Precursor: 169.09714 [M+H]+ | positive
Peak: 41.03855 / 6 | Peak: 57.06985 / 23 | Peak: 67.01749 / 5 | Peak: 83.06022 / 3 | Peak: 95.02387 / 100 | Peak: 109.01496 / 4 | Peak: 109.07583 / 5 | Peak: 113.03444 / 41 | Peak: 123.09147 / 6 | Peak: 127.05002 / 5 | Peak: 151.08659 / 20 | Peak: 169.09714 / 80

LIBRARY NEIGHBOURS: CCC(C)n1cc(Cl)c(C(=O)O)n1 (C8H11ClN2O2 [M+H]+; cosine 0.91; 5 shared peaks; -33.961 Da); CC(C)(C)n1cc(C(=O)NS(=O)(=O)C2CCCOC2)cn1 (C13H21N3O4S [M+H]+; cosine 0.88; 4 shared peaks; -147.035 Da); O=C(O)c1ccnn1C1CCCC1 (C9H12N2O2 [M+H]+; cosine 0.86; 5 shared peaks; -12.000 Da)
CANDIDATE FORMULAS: C8H12N2O2 (-0.1 ppm)
FORMULA: C8H12N2O2
NEUTRAL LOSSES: H2O (water) to 151.08659; CH2O2 (formic acid (or H2O + CO)) to 123.09147
SMILES: CCC(C)n1ccc(C(=O)O)n1
INSTRUMENT: Orbitrap ID-X
COLLISION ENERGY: merged NCE 20/30/60
